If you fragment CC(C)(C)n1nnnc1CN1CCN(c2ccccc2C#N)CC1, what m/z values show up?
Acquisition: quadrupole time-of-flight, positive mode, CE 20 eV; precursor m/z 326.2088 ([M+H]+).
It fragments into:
strong (>30%): 200.119 [C12H14N3+]
medium (5-30%): 157.077 [C10H9N2+] 270.147 [C13H16N7+]
weak (<5%): 326.210 [C17H24N7+]
Collision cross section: 184.1
